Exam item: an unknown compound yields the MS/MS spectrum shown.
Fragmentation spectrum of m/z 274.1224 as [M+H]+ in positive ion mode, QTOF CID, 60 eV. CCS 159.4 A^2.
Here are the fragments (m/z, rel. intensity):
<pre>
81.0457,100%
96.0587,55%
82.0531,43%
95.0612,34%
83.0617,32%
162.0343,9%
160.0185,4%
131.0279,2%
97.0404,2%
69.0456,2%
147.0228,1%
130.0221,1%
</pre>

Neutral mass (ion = [M+H]+): 274.1224 - 1.0073 = 273.1151 Da.
25 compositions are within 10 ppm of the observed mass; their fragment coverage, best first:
C11H19N3O3S +1.5 ppm, 100%
C9H13F2N7O +0.6 ppm, 96%
C7H18F2N5O2P -5.5 ppm, 95%
C6H14F3N7O2 -3.6 ppm, 94%
Most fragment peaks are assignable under C11H19N3O3S, so it is kept (+1.5 ppm, RDBE 4).
How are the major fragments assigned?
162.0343 C4H8N3O2S+, loss of C7H12O
160.0185 C4H6N3O2S+, loss of C7H14O
83.0617 C4H7N2+, loss of C7H13NO3S
82.0531 C4H6N2+, loss of C7H14NO3S
81.0457 C4H5N2+, loss of C7H15NO3S
Possible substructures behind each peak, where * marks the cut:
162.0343 *N(*)S(=O)(=O)c1cn(C)cn1
160.0185 *N(*)S(=O)(=O)c1cn(C)cn1
83.0617 *c1cn(C)cn1
82.0531 *c1cn(C)cn1
With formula C11H19N3O3S, the structure that explains the spectrum is CCC1(C)COCCN1S(=O)(=O)c1cn(C)cn1.
